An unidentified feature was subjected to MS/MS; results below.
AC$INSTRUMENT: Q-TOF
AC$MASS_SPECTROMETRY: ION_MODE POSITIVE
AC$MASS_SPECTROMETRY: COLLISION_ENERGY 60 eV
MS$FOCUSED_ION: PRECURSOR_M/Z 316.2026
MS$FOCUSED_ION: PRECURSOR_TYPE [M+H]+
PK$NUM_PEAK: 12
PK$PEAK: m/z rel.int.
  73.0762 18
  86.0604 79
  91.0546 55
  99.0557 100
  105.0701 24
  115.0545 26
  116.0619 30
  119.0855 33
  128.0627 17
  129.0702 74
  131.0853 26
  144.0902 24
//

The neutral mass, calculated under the [M+H]+ assumption, is 316.2026 - 1.0073 = 315.1953 Da.
A 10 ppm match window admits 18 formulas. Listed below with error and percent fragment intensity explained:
C15H26FN3O3 -1.6 ppm, 75%
C18H25N3O2 +2.1 ppm, 100%
C11H22FN9O +6.9 ppm, 76%
C15H29N3O2S -8.6 ppm, 66%
With C18H25N3O2, the peak at m/z 144.0902 becomes C6H12N2O2+; with C11H22FN9O it stays unassigned.
Most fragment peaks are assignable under C18H25N3O2, so it is kept (+2.1 ppm, RDBE 8).
Peak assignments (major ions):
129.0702 C10H9+, loss of C8H17N3O2
119.0855 C9H11+, loss of C9H15N3O2
99.0557 C4H7N2O+, loss of C14H19NO
91.0546 C7H7+, loss of C11H19N3O2
86.0604 C4H8NO+, loss of C14H18N2O
Match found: C18H25N3O2 / Cc1ccc(C2(CNC(=O)N3CCNC(=O)CC3)CC2)c(C)c1
